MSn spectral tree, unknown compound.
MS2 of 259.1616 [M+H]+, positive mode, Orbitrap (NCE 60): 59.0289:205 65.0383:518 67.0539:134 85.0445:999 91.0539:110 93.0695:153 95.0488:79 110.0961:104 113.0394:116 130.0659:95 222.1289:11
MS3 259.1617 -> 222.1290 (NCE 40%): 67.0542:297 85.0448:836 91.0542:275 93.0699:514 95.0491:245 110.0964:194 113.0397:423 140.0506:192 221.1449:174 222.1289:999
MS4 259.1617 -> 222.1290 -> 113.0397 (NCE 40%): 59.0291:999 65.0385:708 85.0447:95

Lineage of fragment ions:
C13H21F2N2O+ -(FH4N)-> C13H17FNO+ -(C7H11N)-> C6H6FO+
Question: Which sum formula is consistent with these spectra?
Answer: C13H20F2N2O
Question: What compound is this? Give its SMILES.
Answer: FC(C)(F)C1(C(=O)N2CC3CCCC3(N)C2)CC1
